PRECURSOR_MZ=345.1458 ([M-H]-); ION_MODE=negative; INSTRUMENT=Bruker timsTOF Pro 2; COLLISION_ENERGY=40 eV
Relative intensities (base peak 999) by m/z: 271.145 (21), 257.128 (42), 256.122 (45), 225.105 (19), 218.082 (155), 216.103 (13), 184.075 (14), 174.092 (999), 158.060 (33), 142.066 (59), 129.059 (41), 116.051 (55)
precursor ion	C18H21N2O5-
fragments	257.128 C15H17N2O2-, 174.092 C11H12NO-, 158.060 C10H8NO-, 142.066 C10H8N-, 129.059 C9H7N-, 116.051 C8H6N-
formula	C18H22N2O5
groups	carboxylic acid; amide; methoxy; benzene ring; indole; morpholine
smiles	c12ccccc1c(C(=O)N1CCOC(CC(=O)O)C1)cn2CCOC
